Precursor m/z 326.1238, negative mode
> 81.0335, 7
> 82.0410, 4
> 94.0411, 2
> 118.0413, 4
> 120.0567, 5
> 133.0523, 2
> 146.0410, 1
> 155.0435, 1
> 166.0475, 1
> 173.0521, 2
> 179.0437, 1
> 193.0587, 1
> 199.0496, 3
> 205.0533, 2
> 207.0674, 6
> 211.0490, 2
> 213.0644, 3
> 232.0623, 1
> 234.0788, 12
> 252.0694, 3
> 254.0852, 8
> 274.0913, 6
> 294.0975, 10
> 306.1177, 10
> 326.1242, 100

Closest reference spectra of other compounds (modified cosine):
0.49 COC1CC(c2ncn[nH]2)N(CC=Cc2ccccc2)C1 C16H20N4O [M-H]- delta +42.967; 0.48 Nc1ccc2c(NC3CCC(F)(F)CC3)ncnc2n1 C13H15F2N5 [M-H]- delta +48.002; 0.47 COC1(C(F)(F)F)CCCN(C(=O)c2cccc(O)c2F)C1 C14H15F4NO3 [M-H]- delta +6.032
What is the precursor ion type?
[M-H]-
Composition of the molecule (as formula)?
C14H16F3N5O
Which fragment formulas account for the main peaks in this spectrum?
306.1177 C14H14F2N5O-; 294.0975 C13H11F3N5-; 254.0852 C13H9FN5-
Which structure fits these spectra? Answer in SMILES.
c1(C2CC(OC)CN2Cc2ccc(C(F)(F)F)cn2)ncn[nH]1
What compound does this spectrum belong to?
2-{[(2S,4R)-4-methoxy-2-(1H-1,2,4-triazol-5-yl)pyrrolidin-1-yl]methyl}-5-(trifluoromethyl)pyridine
MS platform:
Bruker timsTOF Pro 2
Collision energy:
stepped 20/40/60 eV
CCS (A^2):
174.2
